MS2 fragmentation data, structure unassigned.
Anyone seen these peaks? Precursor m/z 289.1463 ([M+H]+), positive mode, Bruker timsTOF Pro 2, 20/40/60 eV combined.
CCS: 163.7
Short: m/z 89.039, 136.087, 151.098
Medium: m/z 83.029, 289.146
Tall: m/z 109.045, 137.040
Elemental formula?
C15H17FN4O
Key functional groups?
amide; benzene ring; piperidine; aryl fluoride
Identify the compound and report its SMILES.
Cc1ccc(C(=O)N2CCCCC2c2nnc[nH]2)c(F)c1
